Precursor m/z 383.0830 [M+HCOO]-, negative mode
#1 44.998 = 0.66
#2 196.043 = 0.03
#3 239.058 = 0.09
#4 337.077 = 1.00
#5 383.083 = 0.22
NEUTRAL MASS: 338.0856
FORMULA: C16H19ClN2O2S
SMILES: CC(O)(CNC(=O)NCc1ccc(Cl)cc1)Cc1ccsc1
INSTRUMENT: Orbitrap ID-X
COLLISION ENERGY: 15% (normalized)
